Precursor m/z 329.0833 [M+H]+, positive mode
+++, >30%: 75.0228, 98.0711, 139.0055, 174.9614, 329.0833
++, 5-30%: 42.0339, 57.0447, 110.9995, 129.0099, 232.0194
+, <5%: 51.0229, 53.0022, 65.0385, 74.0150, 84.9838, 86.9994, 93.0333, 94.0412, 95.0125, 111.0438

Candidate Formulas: C13H17ClN4O2S (-0.2 ppm), C15H14F2O6 (+0.5 ppm), C8H12ClF3N8O (-4.4 ppm); 46 CHNOPSFCl formulas within 5 ppm
Formula: C13H17ClN4O2S
Smiles: Cc1nc(C)n(C(C)CNS(=O)(=O)c2ccc(Cl)cc2)n1
Instrument: Orbitrap ID-X, MSn scans merged into one pseudo-MS2
Collision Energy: stepped or merged NCE 20/30/40/60
